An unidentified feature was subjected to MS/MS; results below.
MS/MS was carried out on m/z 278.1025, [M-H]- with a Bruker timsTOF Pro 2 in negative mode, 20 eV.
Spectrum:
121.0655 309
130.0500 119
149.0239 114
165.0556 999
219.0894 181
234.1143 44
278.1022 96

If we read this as [M-H]-, the neutral should be 278.1025 + 1.0073 = 279.1098 Da.
Only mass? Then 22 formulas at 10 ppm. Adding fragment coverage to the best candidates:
C8H18N5O4P +0.5 ppm, 91%
C12H19F2NO2S -2.4 ppm, 97%
C14H17NO5 -3.2 ppm, 97%
C12H16F3NO3 +5.5 ppm, 81%
C10H13N7O3 +6.4 ppm, 87%
Equal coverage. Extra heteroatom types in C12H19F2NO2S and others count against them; C14H17NO5 stands (-3.2 ppm, RDBE 7).
Major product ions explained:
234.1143 C13H16NO3-, loss of carbon dioxide (CO2)
219.0894 C12H13NO3-, loss of C2H3O2
130.0500 C5H8NO3-, loss of C9H8O2
121.0655 C8H9O-, loss of C6H7NO4
Pretty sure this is 4-[(2R)-2-methoxy-2-phenylacetyl]morpholine-3-carboxylic acid, C14H17NO5, SMILES COC(C(=O)N1CCOCC1C(=O)O)c1ccccc1.
